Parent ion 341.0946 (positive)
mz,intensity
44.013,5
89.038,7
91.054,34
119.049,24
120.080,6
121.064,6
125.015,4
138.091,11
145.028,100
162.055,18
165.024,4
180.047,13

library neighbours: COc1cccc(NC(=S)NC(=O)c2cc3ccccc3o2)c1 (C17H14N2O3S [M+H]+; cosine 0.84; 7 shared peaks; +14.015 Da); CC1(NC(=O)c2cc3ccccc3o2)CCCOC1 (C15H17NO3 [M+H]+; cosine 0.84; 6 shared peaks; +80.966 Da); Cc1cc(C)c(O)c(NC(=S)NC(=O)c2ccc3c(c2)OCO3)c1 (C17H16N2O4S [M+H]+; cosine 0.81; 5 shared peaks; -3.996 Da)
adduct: [M+H]+
candidate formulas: C18H16N2O3S (-2.5 ppm), C19H17O4P (+2.6 ppm), C8H17ClF4N6S (+3.9 ppm); 51 CHNOPSFCl formulas within 5 ppm
formula: C18H16N2O3S
fragments: 180.047 C9H10NOS+; 162.055 C9H8NO2+; 145.028 C9H5O2+; 119.049 C8H7O+; 91.054 C7H7+
groups: amide, phenol, aniline nitrogen, benzene ring, furan
smiles: Cc1cc(O)c(NC(=S)NC(=O)c2cc3ccccc3o2)cc1C
instrument: Orbitrap ID-X
collision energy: 60% (normalized)
